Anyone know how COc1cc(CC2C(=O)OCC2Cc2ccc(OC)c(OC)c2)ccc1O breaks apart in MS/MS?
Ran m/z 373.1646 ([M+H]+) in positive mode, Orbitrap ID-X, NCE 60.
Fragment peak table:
**+++ over 30%** 137.0596
**++ 5 to 30%** 122.0359,151.0755,146.0733
